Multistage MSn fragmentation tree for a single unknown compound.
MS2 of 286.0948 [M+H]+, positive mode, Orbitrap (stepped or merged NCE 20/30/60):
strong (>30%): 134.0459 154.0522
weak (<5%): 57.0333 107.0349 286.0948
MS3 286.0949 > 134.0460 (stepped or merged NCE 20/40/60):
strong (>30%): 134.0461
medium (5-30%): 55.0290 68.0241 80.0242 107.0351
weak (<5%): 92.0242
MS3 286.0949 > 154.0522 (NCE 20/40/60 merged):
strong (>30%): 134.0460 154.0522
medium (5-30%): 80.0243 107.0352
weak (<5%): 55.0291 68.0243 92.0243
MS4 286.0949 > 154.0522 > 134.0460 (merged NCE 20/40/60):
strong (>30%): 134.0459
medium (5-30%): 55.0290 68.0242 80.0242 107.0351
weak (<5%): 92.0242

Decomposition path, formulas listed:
C10H13FN5O4+ -(C5H9FO4)-> C5H4N5+
C10H13FN5O4+ -(C5H8O4)-> C5H5FN5+ -(FH)-> C5H4N5+
1. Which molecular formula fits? C10H12FN5O4
2. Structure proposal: Nc1nc(F)nc2c1ncn2C1OC(CO)C(O)C1O
3. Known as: Fludarabine
